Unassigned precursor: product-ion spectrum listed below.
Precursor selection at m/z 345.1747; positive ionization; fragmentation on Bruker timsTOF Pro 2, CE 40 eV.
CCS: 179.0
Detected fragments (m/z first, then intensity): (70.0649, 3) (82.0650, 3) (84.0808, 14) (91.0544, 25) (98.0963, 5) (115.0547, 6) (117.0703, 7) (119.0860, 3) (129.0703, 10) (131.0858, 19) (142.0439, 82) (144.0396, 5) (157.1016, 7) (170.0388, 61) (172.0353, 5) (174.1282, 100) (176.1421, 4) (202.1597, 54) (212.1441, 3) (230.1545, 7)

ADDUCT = [M+H]+
NEUTRAL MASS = 344.1671
PRECURSOR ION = C18H25N4OS+
FRAGMENTS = 174.1282 C12H16N+, 170.0388 C6H8N3OS+, 142.0439 C5H8N3S+
DIAGNOSTIC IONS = 91.0544 = benzyl/tropylium; 84.0808 = tetrahydropyridinium (piperidine type)
FORMULA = C18H24N4OS
RDBE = 9
GROUPS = amide, thioether, benzene ring, piperidine
SMILES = CC(Sc1nncn1C)C(=O)N1CCCCC1Cc1ccccc1
